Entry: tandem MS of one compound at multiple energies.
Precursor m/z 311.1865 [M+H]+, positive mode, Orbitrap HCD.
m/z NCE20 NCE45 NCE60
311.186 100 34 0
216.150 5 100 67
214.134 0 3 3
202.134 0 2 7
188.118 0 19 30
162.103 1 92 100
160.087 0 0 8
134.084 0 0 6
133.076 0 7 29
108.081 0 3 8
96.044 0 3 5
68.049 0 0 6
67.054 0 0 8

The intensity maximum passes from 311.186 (C18H23N4O+) at low energy to 162.103 (C9H12N3+) at high energy.
Fragments: 216.150 C13H18N3+, 188.118 C11H14N3+, 162.103 C9H12N3+, 133.076 C8H9N2+
Formula: C18H22N4O
Smiles: Cc1cc(N2CCC(COc3ccccn3)C2)nc(C2CC2)n1
